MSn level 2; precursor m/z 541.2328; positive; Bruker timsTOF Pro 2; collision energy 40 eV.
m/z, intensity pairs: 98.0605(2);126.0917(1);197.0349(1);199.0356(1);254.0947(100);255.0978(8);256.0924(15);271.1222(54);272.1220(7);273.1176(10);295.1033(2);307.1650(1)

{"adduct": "[2M+H]+", "neutral_mass": "270.1135", "formula": "C13H19ClN2O2", "smiles": "c1(Cl)ccccc1OCCCC(=O)NCCCN"}
